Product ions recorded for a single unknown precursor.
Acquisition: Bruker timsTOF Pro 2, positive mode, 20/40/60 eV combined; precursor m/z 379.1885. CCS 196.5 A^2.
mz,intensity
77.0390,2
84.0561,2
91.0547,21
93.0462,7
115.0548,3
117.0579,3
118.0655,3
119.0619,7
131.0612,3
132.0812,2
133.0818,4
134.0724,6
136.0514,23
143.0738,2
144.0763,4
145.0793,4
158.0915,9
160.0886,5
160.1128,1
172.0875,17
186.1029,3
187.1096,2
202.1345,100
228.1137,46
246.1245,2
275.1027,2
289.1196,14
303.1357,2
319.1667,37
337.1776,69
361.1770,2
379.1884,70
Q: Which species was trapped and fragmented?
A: [M+H]+
Q: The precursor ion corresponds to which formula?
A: C20H23N6O2+
Q: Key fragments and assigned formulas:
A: 337.1776 C18H21N6O+; 319.1667 C18H19N6+; 289.1196 C16H13N6+; 228.1137 C13H14N3O+; 202.1345 C12H16N3+; 136.0514 C6H6N3O+; 93.0462 C5H5N2+; 91.0547 C7H7+
Q: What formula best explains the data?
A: C20H22N6O2
Q: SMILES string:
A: CC(=O)Nc1cccnc1NC(=O)c1nc(C)n(-c2ccccc2C(C)C)n1
Q: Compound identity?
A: N-(3-acetamidopyridin-2-yl)-5-methyl-1-[2-(propan-2-yl)phenyl]-1H-1,2,4-triazole-3-carboxamide
